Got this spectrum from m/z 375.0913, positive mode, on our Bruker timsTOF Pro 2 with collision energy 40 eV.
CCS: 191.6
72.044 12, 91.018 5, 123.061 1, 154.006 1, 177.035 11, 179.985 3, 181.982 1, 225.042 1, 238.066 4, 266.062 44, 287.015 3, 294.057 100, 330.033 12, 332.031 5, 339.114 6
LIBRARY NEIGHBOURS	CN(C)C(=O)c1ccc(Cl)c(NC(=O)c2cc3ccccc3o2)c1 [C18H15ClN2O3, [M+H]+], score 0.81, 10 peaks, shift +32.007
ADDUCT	[M+H]+
FORMULA	C19H16ClFN2O3
FRAGMENTS	330.033 C17H10ClFNO3+; 294.057 C17H9FNO3+; 266.062 C16H9FNO2+
SMILES	Cc1c(C(=O)Nc2cc(C(=O)N(C)C)ccc2Cl)oc2c(F)cccc12
